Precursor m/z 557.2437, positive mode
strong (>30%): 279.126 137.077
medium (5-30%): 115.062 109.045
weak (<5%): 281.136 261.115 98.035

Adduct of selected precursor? [2M+H]+. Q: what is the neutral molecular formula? C13H15FN4O2. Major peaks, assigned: 137.077 C9H10F+, 115.062 C3H7N4O+, 109.045 C7H6F+. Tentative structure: CC(C)(C(=O)NCc1n[nH]c(=O)[nH]1)c1ccc(F)cc1. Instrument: Bruker timsTOF Pro 2. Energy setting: stepped 20/40/60 eV. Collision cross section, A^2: 232.2.
